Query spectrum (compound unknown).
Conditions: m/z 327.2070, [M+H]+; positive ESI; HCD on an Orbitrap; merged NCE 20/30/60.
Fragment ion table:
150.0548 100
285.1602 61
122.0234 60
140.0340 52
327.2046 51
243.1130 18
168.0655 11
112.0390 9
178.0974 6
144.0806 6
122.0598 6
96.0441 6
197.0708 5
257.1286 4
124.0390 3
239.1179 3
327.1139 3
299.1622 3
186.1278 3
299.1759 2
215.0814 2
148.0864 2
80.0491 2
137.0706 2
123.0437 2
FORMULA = C20H26N2O2
SMILES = CCOc1ncccc1C(=O)Nc1c(C(C)C)cccc1C(C)C
